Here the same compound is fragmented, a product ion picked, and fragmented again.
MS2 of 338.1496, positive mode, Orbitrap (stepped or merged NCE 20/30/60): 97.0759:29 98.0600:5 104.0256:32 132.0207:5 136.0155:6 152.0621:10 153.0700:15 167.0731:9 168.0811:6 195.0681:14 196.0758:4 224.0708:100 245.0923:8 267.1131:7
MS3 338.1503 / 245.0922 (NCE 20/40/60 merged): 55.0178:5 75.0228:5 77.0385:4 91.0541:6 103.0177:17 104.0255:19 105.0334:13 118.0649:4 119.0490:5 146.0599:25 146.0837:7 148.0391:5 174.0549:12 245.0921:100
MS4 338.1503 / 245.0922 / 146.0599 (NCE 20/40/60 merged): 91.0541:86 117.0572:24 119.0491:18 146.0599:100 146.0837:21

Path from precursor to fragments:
C19H20N3O3+, minus C6H7N gives C13H13N2O3+, minus C4H5NO2 gives C9H8NO+
Name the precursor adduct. [M+H]+. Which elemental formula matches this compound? C19H19N3O3. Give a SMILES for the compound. O=C1CCN(C(=O)c2ccc(C(=O)Nc3ccccc3)cc2)CCN1.
